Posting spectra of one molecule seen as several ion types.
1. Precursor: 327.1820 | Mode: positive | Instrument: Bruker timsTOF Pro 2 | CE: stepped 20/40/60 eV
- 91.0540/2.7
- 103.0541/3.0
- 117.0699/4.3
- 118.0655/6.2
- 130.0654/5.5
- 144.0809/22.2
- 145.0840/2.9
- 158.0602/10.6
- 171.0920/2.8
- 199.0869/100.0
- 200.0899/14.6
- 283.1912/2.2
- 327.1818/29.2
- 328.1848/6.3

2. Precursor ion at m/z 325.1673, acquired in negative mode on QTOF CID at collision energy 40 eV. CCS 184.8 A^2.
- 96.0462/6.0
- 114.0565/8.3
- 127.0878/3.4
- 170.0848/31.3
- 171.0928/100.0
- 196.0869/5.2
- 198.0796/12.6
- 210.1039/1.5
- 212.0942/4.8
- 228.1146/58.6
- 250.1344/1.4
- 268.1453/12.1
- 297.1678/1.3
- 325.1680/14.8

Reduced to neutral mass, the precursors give 326.1747 from 327.1820 as [M+H]+, 326.1746 from 325.1673 as [M-H]-.
Q: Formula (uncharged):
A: C18H22N4O2
Q: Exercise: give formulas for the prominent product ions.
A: from the [M-H]- precursor, 268.1453 C16H18N3O-, 228.1146 C13H14N3O-, 198.0796 C12H10N2O-, 171.0928 C11H11N2-, 170.0848 C11H10N2-
Q: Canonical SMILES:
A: CC1CN(C(=O)c2nc(-c3cccc(C)c3)[nH]c2C)CC(=O)N1C
